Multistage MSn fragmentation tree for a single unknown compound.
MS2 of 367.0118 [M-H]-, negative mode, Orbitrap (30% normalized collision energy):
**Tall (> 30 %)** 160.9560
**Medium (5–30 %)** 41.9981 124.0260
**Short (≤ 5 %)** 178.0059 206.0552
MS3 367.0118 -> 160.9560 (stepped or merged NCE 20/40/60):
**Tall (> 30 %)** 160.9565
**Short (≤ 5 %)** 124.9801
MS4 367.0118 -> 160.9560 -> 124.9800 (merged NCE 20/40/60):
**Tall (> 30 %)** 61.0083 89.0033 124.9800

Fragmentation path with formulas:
C13H9Cl2N6O3- -(C7H6N6O2)-> C6H3Cl2O- -(ClH)-> C6H2ClO-
1. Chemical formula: C13H10Cl2N6O3
2. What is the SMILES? O=C(NCc1nn[nH]n1)c1cc(COc2c(Cl)cccc2Cl)on1
